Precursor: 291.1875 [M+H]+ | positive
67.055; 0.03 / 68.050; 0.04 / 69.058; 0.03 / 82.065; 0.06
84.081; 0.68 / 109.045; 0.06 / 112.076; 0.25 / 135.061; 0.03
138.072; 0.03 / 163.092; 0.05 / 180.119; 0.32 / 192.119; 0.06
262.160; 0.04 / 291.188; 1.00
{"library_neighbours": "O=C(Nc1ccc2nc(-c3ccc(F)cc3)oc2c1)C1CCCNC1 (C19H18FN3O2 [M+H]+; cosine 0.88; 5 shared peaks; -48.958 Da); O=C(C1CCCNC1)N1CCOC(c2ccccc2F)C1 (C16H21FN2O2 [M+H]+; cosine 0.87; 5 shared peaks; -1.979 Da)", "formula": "C17H23FN2O", "groups": "amide; secondary amine; benzene ring; pyrrolidine; aryl fluoride", "smiles": "C(=O)(N1CC(c2ccc(F)cc2)CC1C)C1(C)CCNC1", "instrument": "Bruker timsTOF Pro 2", "collision_energy": "20/40/60 eV combined", "ccs": "176.7"}
